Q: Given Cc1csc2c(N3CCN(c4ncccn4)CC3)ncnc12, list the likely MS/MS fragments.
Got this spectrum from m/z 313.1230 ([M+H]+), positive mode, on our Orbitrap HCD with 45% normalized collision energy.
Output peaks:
peak_mz = [122.0711, 148.0868, 149.0820, 165.0480, 192.0589, 313.1229];
intensity = [13, 100, 5, 7, 48, 12];
ann = ["C6H8N3+", "C8H10N3+", "C7H9N4+", "", "C9H10N3S+", "C15H17N6S+"]
